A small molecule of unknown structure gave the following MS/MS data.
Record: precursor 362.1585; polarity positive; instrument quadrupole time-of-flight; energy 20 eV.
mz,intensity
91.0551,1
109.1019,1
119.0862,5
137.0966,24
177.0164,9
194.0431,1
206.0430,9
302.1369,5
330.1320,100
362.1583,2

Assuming [M+H]+, what neutral mass results? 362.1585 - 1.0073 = 361.1512 Da.
71 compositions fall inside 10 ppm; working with C17H22F3NO4 (+3.1 ppm; RDBE 6).
Consistent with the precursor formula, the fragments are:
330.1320 C16H19F3NO3+, loss of methanol (CH4O)
302.1369 C15H19F3NO2+, loss of C2H4O2
206.0430 C8H7F3NO2+, loss of C9H16O2
177.0164 C7H4F3O2+, loss of C10H19NO2
137.0966 C9H13O+, loss of C8H10F3NO3
Fragment-to-structure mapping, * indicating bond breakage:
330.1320 *C(=O)C(CNC(=O)c1c(C(F)(F)F)coc1C)CC1CCCC1
302.1369 *C(CNC(=O)c1c(C(F)(F)F)coc1C)CC1CCCC1
206.0430 *CNC(=O)c1c(C(F)(F)F)coc1C
177.0164 *C(=O)c1c(C(F)(F)F)coc1C
Hit: methyl 2-(cyclopentylmethyl)-3-{[2-methyl-4-(trifluoromethyl)furan-3-yl]formamido}propanoate, C17H22F3NO4, COC(=O)C(CNC(=O)c1c(C(F)(F)F)coc1C)CC1CCCC1
